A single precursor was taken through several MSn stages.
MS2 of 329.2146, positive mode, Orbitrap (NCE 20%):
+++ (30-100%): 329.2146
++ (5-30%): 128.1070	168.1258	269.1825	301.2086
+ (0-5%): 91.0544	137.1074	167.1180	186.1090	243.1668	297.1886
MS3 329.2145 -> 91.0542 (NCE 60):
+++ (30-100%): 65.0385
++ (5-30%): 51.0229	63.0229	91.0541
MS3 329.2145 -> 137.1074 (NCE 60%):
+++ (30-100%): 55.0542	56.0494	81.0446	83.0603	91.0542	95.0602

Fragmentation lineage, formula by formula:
C16H27F2N4O+ -(C9H20F2N4O)-> C7H7+
So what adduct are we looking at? [M+H]+
Q: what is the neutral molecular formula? C16H26F2N4O
Connectivity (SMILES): COC1CCN(Cc2cn(CCC3CCCC3(F)F)nn2)CC1
